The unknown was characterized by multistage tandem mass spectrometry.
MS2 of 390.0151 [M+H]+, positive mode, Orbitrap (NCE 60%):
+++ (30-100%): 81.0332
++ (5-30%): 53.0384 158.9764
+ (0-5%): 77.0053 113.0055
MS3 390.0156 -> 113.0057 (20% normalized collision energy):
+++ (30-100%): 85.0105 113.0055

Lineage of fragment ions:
C16H18Cl2NO2S2+ -(C11H13Cl2NOS)-> C5H5OS+
Predicted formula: C16H17Cl2NO2S2. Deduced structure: O=C(CSCc1c(Cl)cccc1Cl)NCCSCc1ccco1.
